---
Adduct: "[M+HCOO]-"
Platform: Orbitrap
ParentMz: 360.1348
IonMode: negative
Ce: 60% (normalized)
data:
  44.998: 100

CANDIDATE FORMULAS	C12H27ClNO4P (-0.1 ppm), C12H21N5O3S (+0.3 ppm), C11H25NO7S (+4.5 ppm); 17 CHNOPSFCl formulas within 5 ppm
FORMULA	C12H21N5O3S
SMILES	C(=O)(NCC)NC1CCN(S(=O)(=O)c2cnn(C)c2)CC1
NAME	3-ethyl-1-{1-[(1-methyl-1H-pyrazol-4-yl)sulfonyl]piperidin-4-yl}urea
